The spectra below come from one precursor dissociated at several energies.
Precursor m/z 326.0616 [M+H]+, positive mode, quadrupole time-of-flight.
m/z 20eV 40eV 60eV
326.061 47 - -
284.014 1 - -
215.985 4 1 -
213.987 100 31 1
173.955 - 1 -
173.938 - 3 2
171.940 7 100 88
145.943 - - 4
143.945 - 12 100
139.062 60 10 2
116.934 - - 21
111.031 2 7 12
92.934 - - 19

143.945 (C4H3BrN+) becomes the base peak at high energy, while 213.987 (C8H9BrNO+) holds that role at low energy.
1. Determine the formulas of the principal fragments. 213.987 C8H9BrNO+, 171.940 C5H3BrNO+, 143.945 C4H3BrN+, 139.062 C5H7N4O+, 111.031 C3H3N4O+
2. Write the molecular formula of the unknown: C12H16BrN5O
3. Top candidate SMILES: C(=O)(Nc1nncn1CC)c1cc(Br)cn1C(C)C
